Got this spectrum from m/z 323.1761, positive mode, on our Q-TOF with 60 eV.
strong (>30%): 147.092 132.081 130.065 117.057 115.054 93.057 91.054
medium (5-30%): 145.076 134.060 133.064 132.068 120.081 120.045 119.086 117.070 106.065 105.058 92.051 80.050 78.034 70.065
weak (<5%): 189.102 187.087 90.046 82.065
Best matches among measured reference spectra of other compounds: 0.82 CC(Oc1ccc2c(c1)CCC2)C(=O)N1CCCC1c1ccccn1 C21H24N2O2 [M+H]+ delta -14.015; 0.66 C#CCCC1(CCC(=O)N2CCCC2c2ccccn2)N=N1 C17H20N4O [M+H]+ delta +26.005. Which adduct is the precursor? [M+H]+. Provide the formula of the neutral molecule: C20H22N2O2. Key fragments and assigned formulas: 147.092 C9H11N2+; 132.081 C9H10N+; 130.065 C9H8N+; 117.070 C9H9+; 117.057 C8H7N+; 115.054 C9H7+; 93.057 C6H7N+; 91.054 C7H7+. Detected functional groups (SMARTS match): amide; benzene ring; pyridine; pyrrolidine. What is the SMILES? O=C(COc1ccc2c(c1)CCC2)N1CCCC1c1ccccn1. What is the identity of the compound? 2-(2,3-dihydro-1H-inden-5-yloxy)-1-[2-(pyridin-2-yl)pyrrolidin-1-yl]ethan-1-one.
